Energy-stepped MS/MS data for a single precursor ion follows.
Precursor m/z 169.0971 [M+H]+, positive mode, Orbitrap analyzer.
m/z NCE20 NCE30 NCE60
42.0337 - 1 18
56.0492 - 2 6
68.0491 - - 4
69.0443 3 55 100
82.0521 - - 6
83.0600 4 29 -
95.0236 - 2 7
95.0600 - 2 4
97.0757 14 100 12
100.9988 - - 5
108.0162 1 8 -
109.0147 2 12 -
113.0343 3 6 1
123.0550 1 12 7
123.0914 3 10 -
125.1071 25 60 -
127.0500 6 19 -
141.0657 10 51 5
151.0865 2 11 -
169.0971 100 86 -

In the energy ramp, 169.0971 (C8H13N2O2+) starts as the base peak and 69.0443 (C3H5N2+) ends as it.
{"formula": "C8H12N2O2", "smiles": "CCc1c(C(=O)O)cnn1CC"}
